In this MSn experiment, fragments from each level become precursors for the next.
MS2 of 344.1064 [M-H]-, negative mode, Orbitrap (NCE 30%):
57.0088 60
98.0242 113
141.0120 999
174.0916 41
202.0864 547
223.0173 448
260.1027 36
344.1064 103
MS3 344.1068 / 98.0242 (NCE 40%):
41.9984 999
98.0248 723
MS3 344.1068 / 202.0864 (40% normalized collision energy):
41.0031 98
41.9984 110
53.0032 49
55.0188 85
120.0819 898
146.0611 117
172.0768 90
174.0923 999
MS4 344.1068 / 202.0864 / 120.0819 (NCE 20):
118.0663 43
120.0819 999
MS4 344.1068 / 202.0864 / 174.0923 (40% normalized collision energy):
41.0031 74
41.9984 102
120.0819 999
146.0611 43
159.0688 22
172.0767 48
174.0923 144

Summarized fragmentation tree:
C17H18N3O3S-, minus C13H14N2OS gives C4H4NO2-
C17H18N3O3S-, minus C5H6N2OS gives C12H12NO2-, minus C4H2O2 gives C8H10N-
C17H18N3O3S-, minus C5H6N2OS gives C12H12NO2-, minus CO gives C11H12NO-
FORMULA: C17H19N3O3S
SMILES: Cc1ccc(NC(=O)CCC(=O)NNC(=O)c2cccs2)cc1C
